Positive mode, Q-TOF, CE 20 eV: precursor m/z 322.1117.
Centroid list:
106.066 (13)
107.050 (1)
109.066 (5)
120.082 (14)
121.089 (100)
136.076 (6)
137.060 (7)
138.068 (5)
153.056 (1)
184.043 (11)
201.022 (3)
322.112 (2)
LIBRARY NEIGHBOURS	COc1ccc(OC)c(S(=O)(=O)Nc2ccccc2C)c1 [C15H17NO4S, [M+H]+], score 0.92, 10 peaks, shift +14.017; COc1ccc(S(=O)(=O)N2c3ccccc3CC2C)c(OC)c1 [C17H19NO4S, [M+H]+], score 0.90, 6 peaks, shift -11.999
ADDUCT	[M+H]+
CANDIDATE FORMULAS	C8H21ClFN5O3S (+2.0 ppm), C16H19NO4S (+2.9 ppm), C14H16FN5OS (-4.8 ppm), C16H20ClN3S (-6.9 ppm), C10H19ClF3N3O3 (-7.1 ppm); 52 CHNOPSFCl formulas within 10 ppm
FORMULA	C16H19NO4S
GROUPS	methoxy, aniline nitrogen, sulfonamide, benzene ring
NAME	N-(2-ethylphenyl)-2,5-dimethoxybenzene-1-sulfonamide
SMILES	CCc1ccccc1NS(=O)(=O)c1cc(OC)ccc1OC
